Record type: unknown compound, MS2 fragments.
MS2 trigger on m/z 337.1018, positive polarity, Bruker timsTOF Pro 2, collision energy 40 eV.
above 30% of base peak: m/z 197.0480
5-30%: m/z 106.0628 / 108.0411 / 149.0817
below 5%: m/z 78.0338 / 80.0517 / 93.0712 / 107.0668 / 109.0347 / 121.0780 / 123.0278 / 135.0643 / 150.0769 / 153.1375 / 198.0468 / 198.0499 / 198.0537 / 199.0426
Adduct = [M+Na]+
Formula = C14H22N2O2S2
Smiles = CC(C)c1nc(CS(=O)CC(=O)NC2CCCC2)cs1
